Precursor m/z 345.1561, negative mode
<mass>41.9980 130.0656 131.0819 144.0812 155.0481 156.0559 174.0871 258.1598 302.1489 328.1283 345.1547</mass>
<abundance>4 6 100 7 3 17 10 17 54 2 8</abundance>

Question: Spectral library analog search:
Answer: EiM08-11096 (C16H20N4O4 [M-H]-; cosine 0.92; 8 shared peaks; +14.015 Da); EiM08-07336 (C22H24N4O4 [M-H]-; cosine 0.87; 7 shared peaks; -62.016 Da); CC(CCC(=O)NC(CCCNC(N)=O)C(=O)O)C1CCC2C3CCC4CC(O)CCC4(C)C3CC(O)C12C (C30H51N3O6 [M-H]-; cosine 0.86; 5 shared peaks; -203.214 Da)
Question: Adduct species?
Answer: [M-H]-
Question: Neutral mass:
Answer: 346.1641
Question: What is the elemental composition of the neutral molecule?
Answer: C17H22N4O4
Question: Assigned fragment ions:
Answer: 302.1489 C16H20N3O3-, 258.1598 C15H20N3O-, 174.0871 C6H12N3O3-, 144.0812 C10H10N-, 131.0819 C5H11N2O2-
Question: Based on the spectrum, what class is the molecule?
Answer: Organic acids and derivatives > Carboxylic acids and derivatives > Amino acids, peptides, and analogues
Question: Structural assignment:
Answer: Cc1cccc2c1ccn2CC(=O)NC(CCCNC(N)=O)C(=O)O
Question: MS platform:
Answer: Orbitrap ID-X, MSn scans merged into one pseudo-MS2
Question: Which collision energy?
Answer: merged NCE 20/30/40/60
